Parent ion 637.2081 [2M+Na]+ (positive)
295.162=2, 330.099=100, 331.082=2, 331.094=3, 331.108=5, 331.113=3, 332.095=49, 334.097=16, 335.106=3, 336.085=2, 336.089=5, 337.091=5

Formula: C15H18ClN3O2
Instrument: Bruker timsTOF Pro 2
Collision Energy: 40 eV
Ccs: 235.2
